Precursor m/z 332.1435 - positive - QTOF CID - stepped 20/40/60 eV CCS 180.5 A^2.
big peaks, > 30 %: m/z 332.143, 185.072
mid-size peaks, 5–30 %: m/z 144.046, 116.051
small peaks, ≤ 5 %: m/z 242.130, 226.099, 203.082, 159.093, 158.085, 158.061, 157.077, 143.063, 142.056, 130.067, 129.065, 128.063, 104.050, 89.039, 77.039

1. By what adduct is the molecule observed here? [M+H]+
2. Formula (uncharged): C17H21N3O2S
3. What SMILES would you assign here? Cc1nn(-c2ccccc2)cc1C(=O)N1CC(C)S(=O)C(C)C1
4. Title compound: 2,6-dimethyl-4-(3-methyl-1-phenyl-1H-pyrazole-4-carbonyl)-1lambda4-thiomorpholin-1-one
